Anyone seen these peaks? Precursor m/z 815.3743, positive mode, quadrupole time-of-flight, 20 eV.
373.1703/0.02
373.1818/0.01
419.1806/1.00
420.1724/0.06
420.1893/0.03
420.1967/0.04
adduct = [2M+Na]+
formula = C20H24N6O3
fragments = 419.1806 C20H24N6NaO3+
